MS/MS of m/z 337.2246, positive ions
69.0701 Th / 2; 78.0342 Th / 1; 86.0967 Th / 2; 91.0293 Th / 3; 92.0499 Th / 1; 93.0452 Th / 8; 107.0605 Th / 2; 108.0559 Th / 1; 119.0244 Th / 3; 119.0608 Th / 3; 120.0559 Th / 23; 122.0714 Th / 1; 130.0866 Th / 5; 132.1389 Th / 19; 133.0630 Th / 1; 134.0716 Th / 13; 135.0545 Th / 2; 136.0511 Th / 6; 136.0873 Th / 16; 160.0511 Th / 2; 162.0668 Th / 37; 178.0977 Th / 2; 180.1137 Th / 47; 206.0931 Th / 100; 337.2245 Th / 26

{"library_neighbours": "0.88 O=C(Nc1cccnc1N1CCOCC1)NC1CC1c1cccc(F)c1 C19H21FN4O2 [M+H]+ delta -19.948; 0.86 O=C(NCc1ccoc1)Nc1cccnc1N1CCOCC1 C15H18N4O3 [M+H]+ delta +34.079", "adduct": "[M+H]+", "formula": "C17H28N4O3", "fragments": "206.0931 C10H12N3O2+, 180.1137 C9H14N3O+, 162.0668 C8H8N3O+", "groups": "urea, pyridine, morpholine", "smiles": "CCOCC(NC(=O)Nc1cccnc1N1CCOCC1)C(C)C", "instrument": "Bruker timsTOF Pro 2", "collision_energy": "stepped 20/40/60 eV", "ccs": "181.3"}
